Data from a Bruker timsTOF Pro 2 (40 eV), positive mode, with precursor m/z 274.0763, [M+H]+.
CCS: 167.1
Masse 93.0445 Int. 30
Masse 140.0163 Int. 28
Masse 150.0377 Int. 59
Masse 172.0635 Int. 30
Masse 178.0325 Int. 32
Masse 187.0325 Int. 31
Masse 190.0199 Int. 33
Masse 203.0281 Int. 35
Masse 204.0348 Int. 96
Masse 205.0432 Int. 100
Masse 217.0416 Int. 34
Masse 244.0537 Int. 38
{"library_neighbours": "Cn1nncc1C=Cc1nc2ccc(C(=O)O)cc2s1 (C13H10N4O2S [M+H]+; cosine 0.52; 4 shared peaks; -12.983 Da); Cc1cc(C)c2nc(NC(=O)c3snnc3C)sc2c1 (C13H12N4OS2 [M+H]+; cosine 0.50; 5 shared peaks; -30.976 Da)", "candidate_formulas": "C9H12FN5O2S (-2.0 ppm), C12H11N5OS (+2.2 ppm), C8H19NO5S2 (-5.3 ppm), C11H15NO5S (+7.1 ppm), C14H12ClN3O (+7.8 ppm); 31 CHNOPSFCl formulas within 10 ppm", "formula": "C12H11N5OS", "fragments": "93.0445 C5H5N2+", "smiles": "Cc1csc2[nH]c(C=Cc3cnnn3C)nc(=O)c12"}
